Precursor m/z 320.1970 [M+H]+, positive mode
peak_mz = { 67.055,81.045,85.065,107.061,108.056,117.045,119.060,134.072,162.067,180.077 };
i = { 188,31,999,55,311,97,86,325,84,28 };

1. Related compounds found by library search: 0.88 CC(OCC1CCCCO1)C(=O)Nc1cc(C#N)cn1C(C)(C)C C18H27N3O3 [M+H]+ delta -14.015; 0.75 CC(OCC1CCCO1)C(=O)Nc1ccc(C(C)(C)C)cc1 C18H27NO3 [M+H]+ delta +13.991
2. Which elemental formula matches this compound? C17H25N3O3
3. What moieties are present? amide, nitrile
4. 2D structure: O(CC1CCCO1)C(C)C(=O)Nc1cc(C#N)cn1C(C)(C)C
5. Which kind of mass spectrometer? Bruker timsTOF Pro 2
6. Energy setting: 40 eV
7. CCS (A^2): 178.3
